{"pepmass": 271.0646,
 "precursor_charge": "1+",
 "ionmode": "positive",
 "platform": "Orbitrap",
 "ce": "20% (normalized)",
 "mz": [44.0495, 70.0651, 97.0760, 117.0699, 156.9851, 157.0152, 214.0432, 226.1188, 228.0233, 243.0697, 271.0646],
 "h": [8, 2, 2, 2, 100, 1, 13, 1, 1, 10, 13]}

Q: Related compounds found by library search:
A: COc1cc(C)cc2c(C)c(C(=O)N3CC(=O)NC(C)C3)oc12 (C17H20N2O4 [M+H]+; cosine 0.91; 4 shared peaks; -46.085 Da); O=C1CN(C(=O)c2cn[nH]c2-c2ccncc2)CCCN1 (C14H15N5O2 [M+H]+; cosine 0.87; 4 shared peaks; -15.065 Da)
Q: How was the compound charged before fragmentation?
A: [M+H]+
Q: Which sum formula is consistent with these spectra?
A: C12H12ClFN2O2
Q: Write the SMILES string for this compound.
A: O=C1CN(C(=O)c2cccc(F)c2Cl)CCCN1
